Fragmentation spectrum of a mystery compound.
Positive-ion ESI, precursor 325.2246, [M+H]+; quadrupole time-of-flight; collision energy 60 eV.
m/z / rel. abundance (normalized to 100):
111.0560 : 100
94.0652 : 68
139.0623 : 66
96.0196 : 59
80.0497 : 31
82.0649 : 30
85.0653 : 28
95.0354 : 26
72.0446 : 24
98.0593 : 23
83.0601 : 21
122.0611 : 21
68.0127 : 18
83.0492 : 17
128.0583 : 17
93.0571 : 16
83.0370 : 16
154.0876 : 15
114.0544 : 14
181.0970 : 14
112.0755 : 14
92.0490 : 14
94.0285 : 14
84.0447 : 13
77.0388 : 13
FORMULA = C16H28N4O3
SMILES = CCC(CC)N(CCOC)C(=O)c1cn(C2CCOCC2)nn1
